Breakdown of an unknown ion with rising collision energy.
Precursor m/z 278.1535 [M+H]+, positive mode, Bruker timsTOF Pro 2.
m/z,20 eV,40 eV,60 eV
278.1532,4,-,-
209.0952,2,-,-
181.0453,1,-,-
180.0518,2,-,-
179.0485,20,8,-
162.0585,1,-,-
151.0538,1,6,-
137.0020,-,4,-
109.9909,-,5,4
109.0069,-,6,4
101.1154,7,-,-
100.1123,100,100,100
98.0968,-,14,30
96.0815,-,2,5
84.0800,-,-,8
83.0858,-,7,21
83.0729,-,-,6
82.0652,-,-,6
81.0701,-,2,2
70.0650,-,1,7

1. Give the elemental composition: C11H23N3O3S
2. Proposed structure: CCCNC(=O)CNS(=O)(=O)N1CCCCC1C
